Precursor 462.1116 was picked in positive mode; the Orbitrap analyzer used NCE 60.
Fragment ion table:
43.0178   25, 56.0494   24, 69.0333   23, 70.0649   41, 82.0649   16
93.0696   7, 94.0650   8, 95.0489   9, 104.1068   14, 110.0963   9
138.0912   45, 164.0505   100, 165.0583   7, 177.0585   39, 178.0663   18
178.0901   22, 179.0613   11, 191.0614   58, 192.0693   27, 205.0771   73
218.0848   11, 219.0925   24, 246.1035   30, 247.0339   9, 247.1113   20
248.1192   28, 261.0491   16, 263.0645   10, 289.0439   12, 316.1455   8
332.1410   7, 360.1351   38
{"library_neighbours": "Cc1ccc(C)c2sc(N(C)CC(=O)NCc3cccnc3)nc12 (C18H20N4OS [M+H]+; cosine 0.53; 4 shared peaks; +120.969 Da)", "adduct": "[M+H]+", "candidate_formulas": "C15H25ClFN3O8S (+1.8 ppm), C15H19N5O12 (+2.8 ppm), C21H20FN3O6S (-3.0 ppm); 165 CHNOPSFCl formulas within 5 ppm", "formula": "C21H20FN3O6S", "precursor_ion": "C21H21FN3O6S+", "fragments": "360.1351 C18H19FN3O4+; 205.0771 C11H10FN2O+; 191.0614 C10H8FN2O+; 138.0912 C8H12NO+; 70.0649 C4H8N+", "smiles": "Cc1oc(=O)oc1CN1CCN(c2cc3c(cc2F)c(=O)c(C(=O)O)c2n3C(C)S2)CC1", "name": "Prulifloxacin"}
